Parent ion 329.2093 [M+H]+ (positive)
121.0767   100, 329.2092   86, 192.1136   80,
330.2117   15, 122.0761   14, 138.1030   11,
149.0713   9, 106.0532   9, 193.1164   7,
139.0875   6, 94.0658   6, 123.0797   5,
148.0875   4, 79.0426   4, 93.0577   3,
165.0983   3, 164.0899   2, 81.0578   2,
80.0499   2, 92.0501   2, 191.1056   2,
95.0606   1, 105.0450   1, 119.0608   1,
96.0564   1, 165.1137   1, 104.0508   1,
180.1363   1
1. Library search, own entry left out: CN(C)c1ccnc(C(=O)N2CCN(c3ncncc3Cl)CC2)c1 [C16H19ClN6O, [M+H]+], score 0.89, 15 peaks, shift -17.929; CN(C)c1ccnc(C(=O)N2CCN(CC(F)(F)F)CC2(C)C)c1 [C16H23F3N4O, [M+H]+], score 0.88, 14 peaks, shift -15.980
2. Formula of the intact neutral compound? C17H24N6O
3. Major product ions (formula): 192.1136 C10H14N3O+; 138.1030 C7H12N3+; 121.0767 C7H9N2+
4. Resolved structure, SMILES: CC(C)c1nnc2n1CCN(C(=O)c1cc(N(C)C)ccn1)C2C
5. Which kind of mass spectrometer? Bruker timsTOF Pro 2
6. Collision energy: stepped 20/40/60 eV
7. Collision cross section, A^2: 185.3
